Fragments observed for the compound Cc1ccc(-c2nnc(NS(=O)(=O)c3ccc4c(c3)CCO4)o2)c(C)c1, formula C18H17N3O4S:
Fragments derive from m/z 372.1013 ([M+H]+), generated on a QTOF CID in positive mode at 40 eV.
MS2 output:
91.0551 / 229 = C7H7+, 119.0498 / 999 = C8H7O+, 135.0448 / 464, 147.0558 / 53, 183.0116 / 324 = C8H7O3S+
